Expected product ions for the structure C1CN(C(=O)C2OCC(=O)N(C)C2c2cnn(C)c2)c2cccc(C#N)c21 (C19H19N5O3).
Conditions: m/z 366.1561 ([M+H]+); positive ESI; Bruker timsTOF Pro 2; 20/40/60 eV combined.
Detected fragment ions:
#peak_mz RelativeIntensity Annotation
109.0763 0.14 C6H9N2+
116.0497 0.08 C8H6N+
143.0610 0.12 C9H7N2+
153.0453 1.00 C10H5N2+
171.0557 0.61 C10H7N2O+
194.0929 0.11 C9H12N3O2+
222.0875 0.31 C10H12N3O3+
366.1564 0.67 C19H20N5O3+
CCS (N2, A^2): 196.8
